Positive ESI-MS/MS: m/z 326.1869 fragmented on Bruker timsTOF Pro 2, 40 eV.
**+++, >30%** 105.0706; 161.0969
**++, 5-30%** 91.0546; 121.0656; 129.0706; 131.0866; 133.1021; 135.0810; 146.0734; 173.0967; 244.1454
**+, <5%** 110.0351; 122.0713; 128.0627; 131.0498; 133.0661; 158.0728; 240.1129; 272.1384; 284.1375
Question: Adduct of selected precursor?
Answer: [M+H]+
Question: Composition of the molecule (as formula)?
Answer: C19H23N3O2
Question: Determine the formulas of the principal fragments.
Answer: 161.0969 C11H13O+; 146.0734 C8H8N3+; 135.0810 C9H11O+; 133.1021 C10H13+; 131.0866 C10H11+; 129.0706 C10H9+; 105.0706 C8H9+; 91.0546 C7H7+
Question: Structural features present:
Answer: amide; methoxy; benzene ring; pyrazole
Question: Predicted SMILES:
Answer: COc1cc(C2(C(=O)Nc3cnn(CC4CC4)c3)CC2)ccc1C
